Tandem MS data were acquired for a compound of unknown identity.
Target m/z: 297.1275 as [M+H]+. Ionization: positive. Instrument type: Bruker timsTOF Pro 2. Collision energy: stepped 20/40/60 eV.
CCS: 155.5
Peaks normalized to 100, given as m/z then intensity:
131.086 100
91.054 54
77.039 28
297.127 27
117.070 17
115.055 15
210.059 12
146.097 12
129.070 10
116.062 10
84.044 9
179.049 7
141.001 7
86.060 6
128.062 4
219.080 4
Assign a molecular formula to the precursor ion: C14H21N2O3S+. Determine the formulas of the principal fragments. 131.086 C10H11+; 117.070 C9H9+; 115.055 C9H7+; 91.054 C7H7+; 77.039 C6H5+. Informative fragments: 91.054 = benzyl/tropylium, 77.039 = phenyl. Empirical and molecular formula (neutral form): C14H20N2O3S. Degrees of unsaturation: 6. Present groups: sulfonamide; benzene ring; morpholine; pyrrolidine. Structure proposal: C1CCC(c2ccccc2)N1S(=O)(=O)N1CCOCC1. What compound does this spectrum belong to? 4-[(2-phenylpyrrolidin-1-yl)sulfonyl]morpholine.
